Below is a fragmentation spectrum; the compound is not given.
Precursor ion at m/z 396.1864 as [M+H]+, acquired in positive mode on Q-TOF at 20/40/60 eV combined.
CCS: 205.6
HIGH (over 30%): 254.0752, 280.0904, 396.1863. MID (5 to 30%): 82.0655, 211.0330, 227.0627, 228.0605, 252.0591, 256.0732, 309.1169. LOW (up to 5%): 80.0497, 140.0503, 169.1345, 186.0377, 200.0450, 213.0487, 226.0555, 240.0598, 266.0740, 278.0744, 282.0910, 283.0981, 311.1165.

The [M+H]+ assignment implies a neutral mass of 396.1864 - 1.0073 = 395.1791 Da.
Mass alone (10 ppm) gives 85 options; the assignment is C21H25N5OS, error +2.9 ppm, RDBE 12.
Peak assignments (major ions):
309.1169 C17H17N4S+, loss of C4H9NO
280.0904 C16H14N3S+, loss of C5H12N2O
254.0752 C14H12N3S+, loss of C7H14N2O
252.0591 C14H10N3S+, loss of C7H16N2O
228.0605 C12H10N3S+, loss of C9H16N2O
211.0330 C12H7N2S+, loss of C9H19N3O
82.0655 C5H8N+, loss of C16H18N4OS
These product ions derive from CC(C)NC(=O)CN1CCN(c2ncnc3sc(-c4ccccc4)cc23)CC1, molecular formula C21H25N5OS.
